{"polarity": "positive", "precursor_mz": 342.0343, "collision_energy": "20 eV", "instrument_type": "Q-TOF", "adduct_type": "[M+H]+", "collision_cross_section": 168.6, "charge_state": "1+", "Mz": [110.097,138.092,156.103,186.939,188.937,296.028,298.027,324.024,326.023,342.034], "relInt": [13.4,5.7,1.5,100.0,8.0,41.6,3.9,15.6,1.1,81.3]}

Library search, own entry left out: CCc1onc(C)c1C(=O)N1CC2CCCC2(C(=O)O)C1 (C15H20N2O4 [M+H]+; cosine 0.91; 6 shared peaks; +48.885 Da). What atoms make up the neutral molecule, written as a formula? C14H16BrNO4. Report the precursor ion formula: C14H17BrNO4+. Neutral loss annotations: H2O (water) to 324.024; CH2O2 (formic acid (or H2O + CO)) to 296.028. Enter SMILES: Cc1oc(Br)cc1C(=O)N1CCC2(C(=O)O)CCCC12.
